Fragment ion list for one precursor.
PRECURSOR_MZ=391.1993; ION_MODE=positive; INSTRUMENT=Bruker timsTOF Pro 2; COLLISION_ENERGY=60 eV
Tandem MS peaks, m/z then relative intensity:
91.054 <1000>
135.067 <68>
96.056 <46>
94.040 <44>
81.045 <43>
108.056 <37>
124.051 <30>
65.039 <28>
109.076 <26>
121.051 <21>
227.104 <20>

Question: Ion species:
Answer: [M+H]+
Question: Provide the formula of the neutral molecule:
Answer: C20H22N8O
Question: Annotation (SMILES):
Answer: Cc1nn(Cc2ccccc2)c(C)c1C1COCCN1c1nccn2nnnc12
